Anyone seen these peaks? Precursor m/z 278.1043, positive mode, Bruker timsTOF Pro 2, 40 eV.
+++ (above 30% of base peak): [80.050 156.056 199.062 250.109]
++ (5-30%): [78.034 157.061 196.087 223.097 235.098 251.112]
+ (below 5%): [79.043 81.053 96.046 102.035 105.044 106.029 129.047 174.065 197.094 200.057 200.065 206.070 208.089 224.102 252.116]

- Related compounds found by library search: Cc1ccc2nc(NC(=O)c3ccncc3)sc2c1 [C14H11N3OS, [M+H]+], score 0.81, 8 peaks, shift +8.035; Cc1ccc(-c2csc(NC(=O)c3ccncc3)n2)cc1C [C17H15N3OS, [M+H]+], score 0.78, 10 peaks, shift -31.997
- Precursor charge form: [M+H]+
- Which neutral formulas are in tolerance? C8H17F2NO7 (-1.0 ppm), C7H13ClFN9 (+1.4 ppm), C15H11N5O (+2.4 ppm), C9H13F2N5O3 (-5.9 ppm), C11H17ClFN3O2 (-8.3 ppm); 24 CHNOPSFCl formulas within 10 ppm
- Suggest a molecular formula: C15H11N5O
- For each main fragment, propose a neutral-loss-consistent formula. 250.109 C14H12N5+; 199.062 C10H7N4O+; 156.056 C9H6N3+; 106.029 C6H4NO+; 80.050 C5H6N+; 79.043 C5H5N+; 78.034 C5H4N+
- Identify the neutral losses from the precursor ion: CO (carbon monoxide) to 250.109
- Anyone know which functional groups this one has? amide, pyridine, pyrimidine
- Structural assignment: O=C(Nc1ccc(-c2cncnc2)cn1)c1ccncc1
